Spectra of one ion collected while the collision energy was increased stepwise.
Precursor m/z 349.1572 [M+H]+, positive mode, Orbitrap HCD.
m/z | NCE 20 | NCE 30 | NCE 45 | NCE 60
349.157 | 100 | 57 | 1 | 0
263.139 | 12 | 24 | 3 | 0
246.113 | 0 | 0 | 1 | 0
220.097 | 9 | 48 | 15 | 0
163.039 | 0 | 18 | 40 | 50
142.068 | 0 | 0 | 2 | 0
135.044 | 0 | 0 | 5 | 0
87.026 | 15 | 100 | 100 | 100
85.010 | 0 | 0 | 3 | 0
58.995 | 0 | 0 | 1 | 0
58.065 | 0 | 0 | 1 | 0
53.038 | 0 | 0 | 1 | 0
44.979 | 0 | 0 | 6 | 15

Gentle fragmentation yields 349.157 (C18H25N2O3S+) as the main ion, while stronger fragmentation makes 87.026 (C4H7S+) the main ion.
- Fragment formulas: 263.139 C14H19N2O3+; 220.097 C12H14NO3+; 163.039 C9H7O3+; 87.026 C4H7S+; 44.979 CHS+
- Give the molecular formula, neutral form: C18H24N2O3S
- Inferred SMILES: COC(=O)c1ccc(C(=O)N2CCCN(C3CCSC3)CC2)cc1
